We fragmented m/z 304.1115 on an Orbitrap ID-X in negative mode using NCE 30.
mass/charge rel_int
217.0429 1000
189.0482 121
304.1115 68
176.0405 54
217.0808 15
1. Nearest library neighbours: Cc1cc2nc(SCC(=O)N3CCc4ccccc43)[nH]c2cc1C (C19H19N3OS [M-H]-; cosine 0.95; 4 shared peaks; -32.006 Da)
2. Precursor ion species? [M-H]-
3. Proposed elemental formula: C15H19N3O2S
4. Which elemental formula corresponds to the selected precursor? C15H18N3O2S-
5. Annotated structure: Cc1ccc2[nH]c(SCC(=O)N3CCOCC3)nc2c1C
